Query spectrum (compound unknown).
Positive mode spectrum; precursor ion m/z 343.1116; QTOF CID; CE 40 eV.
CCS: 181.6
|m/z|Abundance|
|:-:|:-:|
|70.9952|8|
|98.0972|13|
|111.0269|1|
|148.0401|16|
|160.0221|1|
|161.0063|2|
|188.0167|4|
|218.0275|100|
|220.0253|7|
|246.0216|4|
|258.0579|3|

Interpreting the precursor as [M+H]+ gives M = 343.1116 - 1.0073, i.e. 342.1043 Da.
Within 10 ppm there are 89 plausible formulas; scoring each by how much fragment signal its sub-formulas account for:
C11H18N8OS2 -0.5 ppm, 96%
C12H17F3N2O6 +1.3 ppm, 100%
C18H18N2O3S +1.5 ppm, 100%
C13H19ClN6OS +4.0 ppm, 96%
C14H17F2N4O2P -4.1 ppm, 96%
Coverage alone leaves C18H18N2O3S and C12H17F3N2O6 tied. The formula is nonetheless C18H18N2O3S (+1.5 ppm, RDBE 11).
Peak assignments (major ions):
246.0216 C12H8NO3S+, loss of C6H11N
218.0275 C11H8NO2S+, loss of C7H11NO
188.0167 C10H6NOS+, loss of C8H13NO2
98.0972 C6H12N+, loss of C12H7NO3S
It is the C18H18N2O3S compound drawn as C=CCN(CC=C)C(=O)Cc1csc(-c2ccc3c(c2)OCO3)n1.
